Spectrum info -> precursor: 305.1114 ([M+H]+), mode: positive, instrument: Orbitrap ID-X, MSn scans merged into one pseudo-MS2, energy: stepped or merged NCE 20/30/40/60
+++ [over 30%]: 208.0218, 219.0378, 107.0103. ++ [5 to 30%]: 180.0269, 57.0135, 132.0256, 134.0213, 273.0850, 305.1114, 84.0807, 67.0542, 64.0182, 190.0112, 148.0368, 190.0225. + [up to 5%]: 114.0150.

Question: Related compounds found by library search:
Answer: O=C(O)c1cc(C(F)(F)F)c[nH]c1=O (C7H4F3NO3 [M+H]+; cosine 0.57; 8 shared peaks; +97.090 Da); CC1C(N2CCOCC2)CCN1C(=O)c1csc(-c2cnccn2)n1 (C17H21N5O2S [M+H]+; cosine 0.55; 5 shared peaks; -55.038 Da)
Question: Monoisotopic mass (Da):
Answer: 304.1035
Question: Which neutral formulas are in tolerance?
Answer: C9H21ClN2O7 (+1.3 ppm), C10H16F4N2O4 (-1.6 ppm), C13H15F3N2O3 (+2.1 ppm), C19H16N2S (+2.3 ppm); 23 CHNOPSFCl formulas within 5 ppm
Question: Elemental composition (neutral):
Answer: C13H15F3N2O3
Question: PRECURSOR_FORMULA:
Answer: C13H16F3N2O3+
Question: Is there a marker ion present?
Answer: 84.0807 = tetrahydropyridinium (piperidine type)
Question: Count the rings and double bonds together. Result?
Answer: 6
Question: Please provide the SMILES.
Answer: COC1CCN(C(=O)c2cc(C(F)(F)F)c[nH]c2=O)CC1
